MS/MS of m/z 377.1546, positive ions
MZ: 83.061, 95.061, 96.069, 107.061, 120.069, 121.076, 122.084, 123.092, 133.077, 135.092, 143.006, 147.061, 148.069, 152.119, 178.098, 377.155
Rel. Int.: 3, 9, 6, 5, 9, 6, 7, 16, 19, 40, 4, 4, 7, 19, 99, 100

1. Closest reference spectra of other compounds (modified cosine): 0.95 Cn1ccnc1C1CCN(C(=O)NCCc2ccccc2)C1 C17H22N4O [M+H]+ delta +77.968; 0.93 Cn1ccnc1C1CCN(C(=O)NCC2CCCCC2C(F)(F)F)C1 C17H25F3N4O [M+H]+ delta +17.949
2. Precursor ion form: [M+H]+
3. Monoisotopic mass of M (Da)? 376.1466
4. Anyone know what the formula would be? C19H22ClFN4O
5. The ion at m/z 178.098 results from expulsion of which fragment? C10H11ClFN
6. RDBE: 10
7. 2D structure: Fc1ccc(C2(CNC(=O)N3CCC(c4nccn4C)C3)CC2)c(Cl)c1
8. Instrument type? Bruker timsTOF Pro 2
9. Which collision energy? stepped 20/40/60 eV
10. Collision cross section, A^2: 178.3
